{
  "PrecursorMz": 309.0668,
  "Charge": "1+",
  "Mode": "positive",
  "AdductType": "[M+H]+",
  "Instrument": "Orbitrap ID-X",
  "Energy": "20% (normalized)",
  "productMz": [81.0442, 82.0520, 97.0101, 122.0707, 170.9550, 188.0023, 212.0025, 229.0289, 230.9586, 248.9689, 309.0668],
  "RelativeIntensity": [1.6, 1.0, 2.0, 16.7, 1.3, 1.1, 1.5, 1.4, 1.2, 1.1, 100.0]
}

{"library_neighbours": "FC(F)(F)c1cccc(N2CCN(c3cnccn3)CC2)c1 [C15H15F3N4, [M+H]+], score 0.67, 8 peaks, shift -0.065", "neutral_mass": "308.0596", "formula": "C14H14Cl2N4", "fragments": "122.0707 C6H8N3+", "smiles": "c1(Cl)ccc(N2CCN(c3cnccn3)CC2)cc1Cl", "name": "2-[4-(3,4-dichlorophenyl)piperazin-1-yl]pyrazine"}
